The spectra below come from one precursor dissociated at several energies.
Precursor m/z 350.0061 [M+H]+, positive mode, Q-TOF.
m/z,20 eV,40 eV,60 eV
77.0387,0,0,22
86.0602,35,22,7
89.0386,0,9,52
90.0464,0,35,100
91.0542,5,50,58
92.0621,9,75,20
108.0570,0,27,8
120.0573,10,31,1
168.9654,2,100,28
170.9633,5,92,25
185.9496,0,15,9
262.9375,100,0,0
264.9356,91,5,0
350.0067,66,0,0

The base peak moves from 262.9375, C8H8BrO3S+, at the lowest energy to 90.0464, C7H6+, at the highest.
Product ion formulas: 262.9375 C8H8BrO3S+; 168.9654 C7H6Br+; 120.0573 C8H8O+; 92.0621 C7H8+; 91.0542 C7H7+; 90.0464 C7H6+; 89.0386 C7H5+; 86.0602 C4H8NO+. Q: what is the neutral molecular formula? C12H16BrNO4S. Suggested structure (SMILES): COc1cc(C)c(Br)cc1S(=O)(=O)N1CCOCC1.
